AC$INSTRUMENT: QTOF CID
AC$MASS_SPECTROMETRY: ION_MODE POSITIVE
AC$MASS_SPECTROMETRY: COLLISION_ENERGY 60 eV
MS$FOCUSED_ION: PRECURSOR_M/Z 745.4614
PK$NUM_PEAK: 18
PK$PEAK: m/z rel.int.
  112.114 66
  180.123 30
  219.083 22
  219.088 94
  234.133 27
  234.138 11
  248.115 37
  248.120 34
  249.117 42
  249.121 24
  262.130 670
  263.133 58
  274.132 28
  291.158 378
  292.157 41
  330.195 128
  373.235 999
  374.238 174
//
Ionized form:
[2M+H]+
Which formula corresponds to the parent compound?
C19H28N6O2
Major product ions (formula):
373.235 C19H29N6O2+, 262.130 C12H16N5O2+, 248.115 C11H14N5O2+, 219.088 C10H11N4O2+, 112.114 C7H14N+
Library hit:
1-cyclohexyl-5-oxo-N-[2-(piperazin-1-yl)pyrimidin-5-yl]pyrrolidine-3-carboxamide
SMILES:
C1C(=O)N(C2CCCCC2)CC1C(=O)Nc1cnc(N2CCNCC2)nc1
